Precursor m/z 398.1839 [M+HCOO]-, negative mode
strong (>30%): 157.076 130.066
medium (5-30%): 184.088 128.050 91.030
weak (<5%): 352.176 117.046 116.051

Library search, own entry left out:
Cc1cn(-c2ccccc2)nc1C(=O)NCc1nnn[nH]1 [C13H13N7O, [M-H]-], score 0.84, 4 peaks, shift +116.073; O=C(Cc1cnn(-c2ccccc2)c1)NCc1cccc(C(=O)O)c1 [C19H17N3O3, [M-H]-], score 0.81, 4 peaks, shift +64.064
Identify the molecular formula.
C19H23N5O2
Annotate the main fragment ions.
352.176 C19H22N5O2-; 184.088 C11H10N3-; 157.076 C10H9N2-; 128.050 C9H6N-; 91.030 C5H3N2-
Identify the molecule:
N-[(1-methyl-2-oxopiperidin-4-yl)methyl]-1-phenyl-1H,4H,5H,6H-pyrrolo[3,4-c]pyrazole-5-carboxamide
Give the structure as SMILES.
CN1CCC(CNC(=O)N2Cc3cnn(-c4ccccc4)c3C2)CC1=O
MS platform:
Bruker timsTOF Pro 2
Which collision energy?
40 eV
Collision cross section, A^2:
200.1
